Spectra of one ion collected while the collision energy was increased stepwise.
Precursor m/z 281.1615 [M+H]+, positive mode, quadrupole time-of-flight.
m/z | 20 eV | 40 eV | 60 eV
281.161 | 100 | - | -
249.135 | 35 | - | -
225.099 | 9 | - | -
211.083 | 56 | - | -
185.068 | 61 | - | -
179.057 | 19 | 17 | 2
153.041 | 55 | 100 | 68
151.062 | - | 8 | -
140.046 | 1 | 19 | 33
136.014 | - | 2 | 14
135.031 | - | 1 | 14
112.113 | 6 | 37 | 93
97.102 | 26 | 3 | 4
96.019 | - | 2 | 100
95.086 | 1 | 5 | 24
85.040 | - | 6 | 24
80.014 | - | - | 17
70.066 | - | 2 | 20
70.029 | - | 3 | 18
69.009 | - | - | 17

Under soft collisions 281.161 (C13H21N4O3+) leads; under hard collisions 96.019 (C3H2N3O+) leads.
Molecular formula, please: C13H20N4O3. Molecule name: methyl 1-[2-(2,6-dimethylpiperidin-1-yl)-2-oxoethyl]-1H-1,2,3-triazole-4-carboxylate. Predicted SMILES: COC(=O)c1cn(CC(=O)N2C(C)CCCC2C)nn1.
